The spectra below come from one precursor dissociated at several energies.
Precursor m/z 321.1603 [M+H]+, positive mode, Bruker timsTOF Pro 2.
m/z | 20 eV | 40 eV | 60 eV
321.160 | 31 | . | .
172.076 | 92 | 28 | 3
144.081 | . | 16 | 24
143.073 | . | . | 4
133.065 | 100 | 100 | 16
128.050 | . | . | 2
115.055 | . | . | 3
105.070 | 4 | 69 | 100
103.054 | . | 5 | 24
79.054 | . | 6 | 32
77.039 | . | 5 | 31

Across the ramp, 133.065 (C9H9O+) is the base peak at the low end and 105.070 (C8H9+) at the high end.
Q: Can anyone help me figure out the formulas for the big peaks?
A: 172.076 C11H10NO+, 144.081 C10H10N+, 133.065 C9H9O+, 105.070 C8H9+, 103.054 C8H7+, 77.039 C6H5+
Q: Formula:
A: C20H20N2O2
Q: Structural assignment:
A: Cc1cccc(C(=O)NCc2cc3ccccc3n(C)c2=O)c1C
